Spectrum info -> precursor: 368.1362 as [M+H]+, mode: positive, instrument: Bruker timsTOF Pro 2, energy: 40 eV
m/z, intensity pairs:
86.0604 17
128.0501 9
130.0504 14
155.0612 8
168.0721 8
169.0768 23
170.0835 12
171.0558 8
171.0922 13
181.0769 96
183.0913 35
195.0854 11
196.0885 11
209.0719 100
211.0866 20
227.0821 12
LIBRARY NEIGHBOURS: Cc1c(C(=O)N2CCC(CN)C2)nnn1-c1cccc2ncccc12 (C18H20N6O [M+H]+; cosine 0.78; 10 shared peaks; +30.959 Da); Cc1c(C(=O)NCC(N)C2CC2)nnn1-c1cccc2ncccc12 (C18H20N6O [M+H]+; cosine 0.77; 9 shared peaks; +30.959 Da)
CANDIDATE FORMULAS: C16H22N3O5P (-2.1 ppm), C18H17N5O4 (+2.4 ppm), C16H19F2N5OS (+3.0 ppm), C13H23FN3O6P (-5.2 ppm); 87 CHNOPSFCl formulas within 10 ppm
FORMULA: C18H17N5O4
FRAGMENTS: 130.0504 C5H8NO3+, 128.0501 C9H6N+, 86.0604 C4H8NO+
SMILES: Cc1c(C(=O)N2CCOC(C(=O)O)C2)nnn1-c1cccc2cccnc12
NAME: 4-[5-methyl-1-(quinolin-8-yl)-1H-1,2,3-triazole-4-carbonyl]morpholine-2-carboxylic acid
